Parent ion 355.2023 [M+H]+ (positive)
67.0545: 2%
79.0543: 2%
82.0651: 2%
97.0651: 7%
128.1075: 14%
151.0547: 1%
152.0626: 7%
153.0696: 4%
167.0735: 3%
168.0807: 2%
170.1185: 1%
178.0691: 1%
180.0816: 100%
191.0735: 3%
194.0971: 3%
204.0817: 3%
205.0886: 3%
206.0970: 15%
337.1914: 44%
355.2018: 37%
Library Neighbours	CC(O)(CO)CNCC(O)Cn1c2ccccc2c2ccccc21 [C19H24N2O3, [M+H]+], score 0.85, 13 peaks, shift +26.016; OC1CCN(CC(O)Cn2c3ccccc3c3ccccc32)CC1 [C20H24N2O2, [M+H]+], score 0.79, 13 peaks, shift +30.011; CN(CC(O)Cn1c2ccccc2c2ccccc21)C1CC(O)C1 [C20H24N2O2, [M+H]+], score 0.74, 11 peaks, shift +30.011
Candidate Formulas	C13H28ClFN6O2 (+1.1 ppm), C21H26N2O3 (+1.9 ppm), C18H33ClF2S (-2.6 ppm), C16H24F2N6O (-8.3 ppm), C11H30N8OS2 (-9.5 ppm); 44 CHNOPSFCl formulas within 10 ppm
Formula	C21H26N2O3
Fragments	337.1914 C21H25N2O2+; 206.0970 C15H12N+; 180.0816 C13H10N+; 128.1075 C7H14NO+; 97.0651 C6H9O+
Neutral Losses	H2O (water) to 337.1914
Smiles	OC(CNCC1(O)CCOCC1)Cn1c2ccccc2c2ccccc21
Instrument	Bruker timsTOF Pro 2
Collision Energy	stepped 20/40/60 eV
Ccs	178.6
